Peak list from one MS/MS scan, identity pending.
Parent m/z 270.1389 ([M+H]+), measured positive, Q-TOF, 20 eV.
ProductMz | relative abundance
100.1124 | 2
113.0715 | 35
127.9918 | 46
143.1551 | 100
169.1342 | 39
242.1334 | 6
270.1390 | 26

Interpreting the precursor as [M+H]+ gives M = 270.1389 - 1.0073, i.e. 269.1316 Da.
10 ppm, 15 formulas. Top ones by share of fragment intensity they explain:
C11H19N5OS +2.2 ppm, 100%
C9H21FN3O3P +4.3 ppm, 100%
C13H20ClN3O +7.9 ppm, 77%
C12H20N3O2P +8.6 ppm, 77%
Fragment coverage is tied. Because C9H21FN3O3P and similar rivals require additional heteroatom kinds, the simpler C11H19N5OS is chosen (+2.2 ppm; RDBE 5).
Explained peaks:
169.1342 C9H17N2O+, loss of C2H3N3S
143.1551 C8H19N2+, loss of C3HN3OS
127.9918 C3H2N3OS+, loss of C8H18N2
113.0715 C5H9N2O+, loss of C6H11N3S
Here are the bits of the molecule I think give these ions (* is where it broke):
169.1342 *C(=O)N1CCN(C)CC1C(C)C
143.1551 *N1CCN(C)CC1C(C)C
127.9918 *C(=O)Nc1cnns1
So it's CC(C)C1CN(C)CCN1C(=O)Nc1cnns1, which fits C11H19N5OS.
WARNING: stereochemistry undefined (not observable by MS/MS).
